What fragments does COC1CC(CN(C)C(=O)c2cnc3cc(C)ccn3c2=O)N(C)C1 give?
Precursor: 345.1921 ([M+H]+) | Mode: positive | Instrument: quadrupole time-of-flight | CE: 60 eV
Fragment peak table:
ProductMz | 65.039 | 81.058 | 92.050 | 94.066 | 96.082 | 119.061 | 128.108 | 187.051
I(rel) | 2.7 | 3.1 | 100.0 | 3.2 | 8.7 | 17.7 | 6.2 | 9.7
Collision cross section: 181.5
